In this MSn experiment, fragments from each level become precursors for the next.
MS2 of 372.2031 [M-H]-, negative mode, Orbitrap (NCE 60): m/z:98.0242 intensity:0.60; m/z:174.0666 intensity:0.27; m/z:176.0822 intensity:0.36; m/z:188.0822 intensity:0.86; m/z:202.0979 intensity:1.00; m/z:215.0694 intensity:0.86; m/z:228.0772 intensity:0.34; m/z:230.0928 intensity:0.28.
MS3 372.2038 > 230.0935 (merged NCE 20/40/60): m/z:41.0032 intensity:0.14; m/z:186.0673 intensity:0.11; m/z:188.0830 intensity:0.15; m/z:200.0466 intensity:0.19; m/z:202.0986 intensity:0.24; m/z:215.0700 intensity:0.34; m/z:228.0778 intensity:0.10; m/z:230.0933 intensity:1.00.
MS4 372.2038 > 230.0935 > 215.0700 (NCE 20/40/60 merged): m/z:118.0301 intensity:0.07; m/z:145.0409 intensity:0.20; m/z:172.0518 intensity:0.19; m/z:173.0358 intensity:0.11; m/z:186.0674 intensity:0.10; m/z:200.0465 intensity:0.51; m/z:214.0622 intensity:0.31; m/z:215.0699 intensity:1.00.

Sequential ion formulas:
C19H26N5O3- -(C7H14N2O)-> C12H12N3O2- -(CH3)-> C11H9N3O2-
FORMULA: C19H27N5O3
SMILES: Cc1nn(C)c2[nH]c(=O)c(CCC(=O)NCC(=O)N3CCCCC3)c(C)c12
